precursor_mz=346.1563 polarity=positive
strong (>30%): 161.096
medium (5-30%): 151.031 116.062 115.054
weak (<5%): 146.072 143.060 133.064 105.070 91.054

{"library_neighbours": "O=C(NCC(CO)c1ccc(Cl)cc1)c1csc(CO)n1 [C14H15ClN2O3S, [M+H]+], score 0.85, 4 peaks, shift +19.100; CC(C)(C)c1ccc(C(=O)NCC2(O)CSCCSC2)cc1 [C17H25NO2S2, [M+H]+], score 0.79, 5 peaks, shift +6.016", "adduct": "[M+H]+", "neutral_mass": "345.1496", "candidate_formulas": "C20H24ClNO2 (-1.5 ppm), C10H24FN5O5S (+2.3 ppm), C14H24F4NO2P (+2.7 ppm); 30 CHNOPSFCl formulas within 5 ppm", "formula": "C20H24ClNO2", "smiles": "CC(C)(C)c1ccc(C(=O)NCCC(O)c2cccc(Cl)c2)cc1", "name": "4-tert-butyl-N-[3-(3-chlorophenyl)-3-hydroxypropyl]benzamide", "instrument": "Orbitrap ID-X", "collision_energy": "NCE 60%"}
